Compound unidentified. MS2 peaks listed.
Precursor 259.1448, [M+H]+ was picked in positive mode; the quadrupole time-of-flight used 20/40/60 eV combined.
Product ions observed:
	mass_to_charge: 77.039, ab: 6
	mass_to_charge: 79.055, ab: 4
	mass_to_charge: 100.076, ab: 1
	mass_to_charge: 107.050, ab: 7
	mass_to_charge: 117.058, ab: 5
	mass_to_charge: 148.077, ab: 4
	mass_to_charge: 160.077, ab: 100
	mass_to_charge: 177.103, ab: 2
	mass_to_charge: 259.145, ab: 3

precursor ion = C15H19N2O2+
diagnostic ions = 77.039 = phenyl
formula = C15H18N2O2
smiles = C=CCCC(=O)NCCc1nc2c(C)cccc2o1
name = N-[2-(4-methyl-1,3-benzoxazol-2-yl)ethyl]pent-4-enamide
